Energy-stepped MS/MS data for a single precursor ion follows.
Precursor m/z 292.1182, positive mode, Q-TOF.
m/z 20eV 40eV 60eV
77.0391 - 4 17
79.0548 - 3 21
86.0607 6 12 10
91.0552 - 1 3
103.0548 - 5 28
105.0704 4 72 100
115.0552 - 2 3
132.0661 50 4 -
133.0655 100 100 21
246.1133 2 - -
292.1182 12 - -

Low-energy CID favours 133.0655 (C9H9O+), whereas high-energy CID favours 105.0704 (C8H9+).
1. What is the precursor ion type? [M+H]+
2. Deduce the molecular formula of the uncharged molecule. C15H17NO5
3. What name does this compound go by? 4-(3,4-dihydro-2H-1-benzopyran-4-carbonyl)morpholine-3-carboxylic acid
4. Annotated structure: O=C(O)C1COCCN1C(=O)C1CCOc2ccccc21
